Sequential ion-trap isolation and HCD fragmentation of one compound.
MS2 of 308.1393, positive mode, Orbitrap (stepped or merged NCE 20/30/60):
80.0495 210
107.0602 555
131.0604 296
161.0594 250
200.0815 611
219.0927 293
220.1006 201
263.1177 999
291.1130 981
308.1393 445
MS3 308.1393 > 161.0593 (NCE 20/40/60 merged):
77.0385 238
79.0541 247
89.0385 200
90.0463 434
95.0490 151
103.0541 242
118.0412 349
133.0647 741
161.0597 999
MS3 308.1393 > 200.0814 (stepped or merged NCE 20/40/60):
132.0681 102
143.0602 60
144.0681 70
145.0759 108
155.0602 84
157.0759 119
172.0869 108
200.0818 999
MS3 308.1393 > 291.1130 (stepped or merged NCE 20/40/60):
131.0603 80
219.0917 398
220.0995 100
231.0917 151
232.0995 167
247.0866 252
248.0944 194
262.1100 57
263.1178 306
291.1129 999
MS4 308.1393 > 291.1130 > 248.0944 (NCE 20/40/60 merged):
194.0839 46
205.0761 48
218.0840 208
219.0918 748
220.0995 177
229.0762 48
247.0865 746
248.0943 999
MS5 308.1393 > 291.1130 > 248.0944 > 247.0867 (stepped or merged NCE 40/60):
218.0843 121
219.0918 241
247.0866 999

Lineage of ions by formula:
C18H18N3O2+ -(C7H8O)-> C11H10N3O+
C18H18N3O2+ -(H3N)-> C18H15N2O2+ -(C2H3O)-> C16H12N2O+ -(H)-> C16H11N2O+
Adduct	[M+H]+
Formula	C18H17N3O2
Class	Organoheterocyclic compounds / Benzodiazepines
Smiles	COc1ccc(C2Nc3ccccc3NC3=C2C(=O)NC3)cc1
